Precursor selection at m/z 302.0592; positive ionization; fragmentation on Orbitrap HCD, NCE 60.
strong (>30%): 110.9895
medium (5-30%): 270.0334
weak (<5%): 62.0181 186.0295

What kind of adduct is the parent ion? [M+H]+. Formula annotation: C14H11N3O3S. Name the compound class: Benzimidazoles. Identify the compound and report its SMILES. COC(=O)Nc1nc2ccc(C(=O)c3cccs3)cc2[nH]1. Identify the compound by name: nocodazole.
